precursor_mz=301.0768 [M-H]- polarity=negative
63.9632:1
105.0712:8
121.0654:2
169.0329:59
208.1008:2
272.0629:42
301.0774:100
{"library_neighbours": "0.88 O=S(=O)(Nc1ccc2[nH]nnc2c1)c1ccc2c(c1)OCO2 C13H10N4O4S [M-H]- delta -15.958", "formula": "C14H14N4O2S", "smiles": "CCc1ccc(S(=O)(=O)Nc2ccc3[nH]nnc3c2)cc1", "instrument": "Bruker timsTOF Pro 2", "collision_energy": "stepped 20/40/60 eV", "ccs": "171.4"}
